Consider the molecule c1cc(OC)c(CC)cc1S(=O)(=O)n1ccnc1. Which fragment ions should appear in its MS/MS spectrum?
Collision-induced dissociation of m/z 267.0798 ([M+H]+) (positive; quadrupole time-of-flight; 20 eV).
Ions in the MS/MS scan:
267.0805 3 C12H15N2O3S+
201.0408 6
199.0433 100 C9H11O3S+
163.0875 22
151.0760 21
135.0812 54 C9H11O+
105.0703 8 C8H9+
103.0546 4 C8H7+
79.0543 2 C6H7+
CCS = 160.0
